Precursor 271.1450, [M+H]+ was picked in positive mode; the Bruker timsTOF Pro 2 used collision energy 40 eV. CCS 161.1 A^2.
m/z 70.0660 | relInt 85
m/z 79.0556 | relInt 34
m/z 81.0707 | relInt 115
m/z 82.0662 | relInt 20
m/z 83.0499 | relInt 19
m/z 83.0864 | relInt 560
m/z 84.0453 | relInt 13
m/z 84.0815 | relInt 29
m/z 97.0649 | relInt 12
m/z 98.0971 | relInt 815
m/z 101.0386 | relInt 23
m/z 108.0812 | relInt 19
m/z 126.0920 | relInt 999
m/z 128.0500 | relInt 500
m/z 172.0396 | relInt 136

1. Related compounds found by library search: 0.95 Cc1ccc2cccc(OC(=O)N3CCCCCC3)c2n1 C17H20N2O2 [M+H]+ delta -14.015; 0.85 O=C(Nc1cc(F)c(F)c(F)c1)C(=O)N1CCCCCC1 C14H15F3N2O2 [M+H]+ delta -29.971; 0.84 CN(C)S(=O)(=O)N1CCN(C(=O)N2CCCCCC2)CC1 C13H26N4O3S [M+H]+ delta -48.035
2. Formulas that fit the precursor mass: C13H19FN2O3 (-0.9 ppm), C16H18N2O2 (+3.3 ppm), C8H22N4O4S (+5.7 ppm), C13H22N2O2S (-9.2 ppm); 19 CHNOPSFCl formulas within 10 ppm
3. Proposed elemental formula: C16H18N2O2
4. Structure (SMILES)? O=C(Oc1cccc2cccnc12)N1CCCCCC1
